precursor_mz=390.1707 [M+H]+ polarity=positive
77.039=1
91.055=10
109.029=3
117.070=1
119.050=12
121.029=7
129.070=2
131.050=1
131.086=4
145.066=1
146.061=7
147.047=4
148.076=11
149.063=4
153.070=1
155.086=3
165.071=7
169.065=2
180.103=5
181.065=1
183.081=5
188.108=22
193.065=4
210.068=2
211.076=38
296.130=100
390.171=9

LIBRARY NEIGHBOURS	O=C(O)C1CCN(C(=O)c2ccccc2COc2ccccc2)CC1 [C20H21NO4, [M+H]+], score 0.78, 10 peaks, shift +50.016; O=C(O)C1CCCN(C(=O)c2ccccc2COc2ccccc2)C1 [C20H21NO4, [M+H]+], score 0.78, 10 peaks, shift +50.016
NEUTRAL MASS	389.1627
FORMULA	C24H23NO4
FRAGMENTS	296.130 C18H18NO3+; 211.076 C14H11O2+; 188.108 C12H14NO+; 148.076 C9H10NO+; 119.050 C8H7O+
SMILES	CN(CC1COc2ccccc2O1)C(=O)c1ccccc1COc1ccccc1
INSTRUMENT	Bruker timsTOF Pro 2
COLLISION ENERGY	20/40/60 eV combined
CCS	188.4
